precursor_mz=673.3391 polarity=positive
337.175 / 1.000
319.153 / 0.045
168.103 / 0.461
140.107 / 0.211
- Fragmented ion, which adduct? [2M+H]+
- Exact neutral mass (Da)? 336.1661
- Based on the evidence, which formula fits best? C15H23F3N2O3
- Give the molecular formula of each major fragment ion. 140.107 C8H14NO+
- Degree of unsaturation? 4
- Functional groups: amide, alcohol, pyrrolidine, trifluoromethyl
- Identify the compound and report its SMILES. CC(C)C(=O)N1CCCC1C(=O)N1CCCC1C(O)C(F)(F)F
- Instrument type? Bruker timsTOF Pro 2
- Energy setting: stepped 20/40/60 eV
- CCS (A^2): 228.8
